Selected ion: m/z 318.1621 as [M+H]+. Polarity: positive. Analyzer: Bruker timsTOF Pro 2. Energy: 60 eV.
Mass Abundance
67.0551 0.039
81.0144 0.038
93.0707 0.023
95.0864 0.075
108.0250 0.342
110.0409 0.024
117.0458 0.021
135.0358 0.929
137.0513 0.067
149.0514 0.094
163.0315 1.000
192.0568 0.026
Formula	C17H20FN3O2
Smiles	O=C(c1cc2[nH]cnc2cc1F)N1CCOC2(CCCCC2)C1
Name	4-(5-fluoro-1H-1,3-benzodiazole-6-carbonyl)-1-oxa-4-azaspiro[5.5]undecane
